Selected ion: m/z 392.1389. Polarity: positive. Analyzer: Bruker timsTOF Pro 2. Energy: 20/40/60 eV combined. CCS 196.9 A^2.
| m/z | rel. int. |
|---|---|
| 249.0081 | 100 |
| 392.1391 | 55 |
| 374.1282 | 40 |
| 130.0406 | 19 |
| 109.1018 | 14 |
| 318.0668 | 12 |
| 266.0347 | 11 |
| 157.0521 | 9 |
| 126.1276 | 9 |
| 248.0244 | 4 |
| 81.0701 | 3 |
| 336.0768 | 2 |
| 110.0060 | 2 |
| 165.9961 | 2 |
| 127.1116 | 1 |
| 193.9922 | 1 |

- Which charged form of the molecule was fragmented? [M+H]+
- Which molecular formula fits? C17H21N5O4S
- Which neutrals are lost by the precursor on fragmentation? H2O (water) to 374.1282
- Report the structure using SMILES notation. c12ccc(C(=O)NC3CC(C)(C)OC3(C)C)cc1S(=O)(=O)Nc1ncnn1-2
